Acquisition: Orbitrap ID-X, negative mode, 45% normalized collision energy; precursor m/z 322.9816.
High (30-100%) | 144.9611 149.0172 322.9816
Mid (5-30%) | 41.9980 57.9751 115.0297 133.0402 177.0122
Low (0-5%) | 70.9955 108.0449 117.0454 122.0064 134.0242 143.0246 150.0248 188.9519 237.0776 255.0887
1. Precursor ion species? [M-H]-
2. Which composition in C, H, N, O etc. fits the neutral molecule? C14H10Cl2N2OS
3. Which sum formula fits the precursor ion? C14H9Cl2N2OS-
4. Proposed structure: Cc1sc(NC(=O)c2ccc(Cl)cc2Cl)c(C#N)c1C
